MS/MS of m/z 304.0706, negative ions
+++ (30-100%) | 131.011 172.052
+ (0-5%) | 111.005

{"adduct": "[M-H]-", "formula": "C15H10F3N3O", "fragments": "172.052 C9H6N3O-, 131.011 C6H2F3-, 111.005 C6HF2-", "smiles": "Cc1cc(NC(=O)c2c(F)ccc(F)c2F)cc2[nH]ncc12", "instrument": "Bruker timsTOF Pro 2", "collision_energy": "20 eV", "ccs": "169.0"}
